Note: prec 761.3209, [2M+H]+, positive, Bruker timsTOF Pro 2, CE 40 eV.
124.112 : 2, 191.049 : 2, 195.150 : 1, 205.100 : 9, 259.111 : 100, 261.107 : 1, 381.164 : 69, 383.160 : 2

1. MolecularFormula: C19H25FN2O3S
2. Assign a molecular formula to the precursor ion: C38H51F2N4O6S2+
3. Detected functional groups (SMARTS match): amide, sulfonamide, benzene ring, aryl fluoride
4. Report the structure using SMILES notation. O=C(C1CCC1c1ccc(F)cc1)N1CC(S(=O)(=O)NC2CCCC2)C1
